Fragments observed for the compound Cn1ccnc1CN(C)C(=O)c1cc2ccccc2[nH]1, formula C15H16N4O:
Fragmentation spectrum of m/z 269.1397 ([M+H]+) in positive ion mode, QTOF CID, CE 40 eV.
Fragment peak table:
intense, 30-100%:
95.0611
moderate, 5-30%:
144.0454
faint, 0-5%:
116.0505,126.1032,83.0609,89.0390,210.1033
CCS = 165.2
